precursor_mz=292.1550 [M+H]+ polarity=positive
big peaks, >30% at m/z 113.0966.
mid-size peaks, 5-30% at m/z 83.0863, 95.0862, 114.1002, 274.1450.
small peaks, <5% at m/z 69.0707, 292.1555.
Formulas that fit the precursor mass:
C13H22FNO5 (-1.6 ppm), C16H21NO4 (+2.3 ppm), C14H18FN5O (-6.2 ppm), C6H20ClF2N9 (-7.2 ppm), C9H18FN7O3 (+7.6 ppm); 17 CHNOPSFCl formulas within 10 ppm
Suggest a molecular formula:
C16H21NO4
Can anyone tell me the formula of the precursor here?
C16H22NO4+
What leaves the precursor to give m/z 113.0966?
C9H9NO3
What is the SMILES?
c1cc(C)c(C(=O)O)cc1NC(=O)C1OCCC1C(C)C
What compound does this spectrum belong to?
rac-2-methyl-5-[(2R,3R)-3-(propan-2-yl)oxolane-2-amido]benzoic acid
Which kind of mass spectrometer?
Bruker timsTOF Pro 2
CE:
20 eV
CCS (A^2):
172.1
